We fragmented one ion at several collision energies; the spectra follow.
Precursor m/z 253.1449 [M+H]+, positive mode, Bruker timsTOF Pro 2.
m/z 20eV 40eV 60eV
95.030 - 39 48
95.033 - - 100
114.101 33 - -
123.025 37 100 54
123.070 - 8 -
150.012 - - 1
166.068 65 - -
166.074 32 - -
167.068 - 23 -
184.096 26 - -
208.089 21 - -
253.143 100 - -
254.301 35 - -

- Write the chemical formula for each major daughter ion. 123.025 C7H4FO+; 114.101 C5H12N3+; 95.030 C6H4F+
- What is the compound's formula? C12H17FN4O
- Connectivity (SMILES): CCNC(N)=NCCNC(=O)c1ccc(F)cc1
